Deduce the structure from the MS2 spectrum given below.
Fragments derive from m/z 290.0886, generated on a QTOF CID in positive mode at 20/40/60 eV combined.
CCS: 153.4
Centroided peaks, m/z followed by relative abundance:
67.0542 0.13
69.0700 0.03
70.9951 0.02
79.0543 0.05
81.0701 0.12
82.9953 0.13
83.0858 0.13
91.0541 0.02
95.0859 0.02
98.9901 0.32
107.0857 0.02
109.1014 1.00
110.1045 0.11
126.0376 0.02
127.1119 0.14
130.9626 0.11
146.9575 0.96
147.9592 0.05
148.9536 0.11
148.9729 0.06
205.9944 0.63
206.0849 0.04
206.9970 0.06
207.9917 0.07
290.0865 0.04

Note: [M+H-H2O]+ assumed; M = 290.0886 + 17.0033 = 307.0919 Da.
Filtering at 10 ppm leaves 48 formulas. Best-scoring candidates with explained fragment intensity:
C11H19FN3O2PS -0.2 ppm, 75%
C12H21NO4S2 +2.2 ppm, 91%
C13H20ClFNO2P +4.8 ppm, 78%
C9H19F2NO6S +5.8 ppm, 78%
We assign C12H21NO4S2, which fits the MS/MS peaks best (+2.2 ppm; RDBE = 3).
The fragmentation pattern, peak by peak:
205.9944 C6H8NO3S2+, loss of C6H12
146.9575 C4H3O2S2+, loss of C8H17NO
127.1119 C8H15O+, loss of C4H5NO2S2
109.1014 C8H13+, loss of C4H7NO3S2
83.0858 C6H11+, loss of C6H9NO3S2
82.9953 C4H3S+, loss of C8H17NO3S
67.0542 C5H7+, loss of C7H13NO3S2
Fragment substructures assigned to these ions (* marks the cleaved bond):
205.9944 *C(CO)NS(=O)(=O)c1cccs1
146.9575 *S(=O)(=O)c1cccs1
83.0858 *CC(*)C(C)(C)C
82.9953 *c1cccs1
This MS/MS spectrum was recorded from CC(C)(C)C(O)CC(CO)NS(=O)(=O)c1cccs1, which has the formula C12H21NO4S2.
